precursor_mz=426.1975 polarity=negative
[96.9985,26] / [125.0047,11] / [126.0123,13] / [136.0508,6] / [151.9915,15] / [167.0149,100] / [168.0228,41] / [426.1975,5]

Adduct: [M-H]-
Formula: C22H29N5O2S
Precursor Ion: C22H28N5O2S-
Smiles: CC(=O)Nc1ccc(SCCCC(=O)N2CCN(CCc3ccccc3)CC2)nn1
Instrument: Orbitrap ID-X
Collision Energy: NCE 45
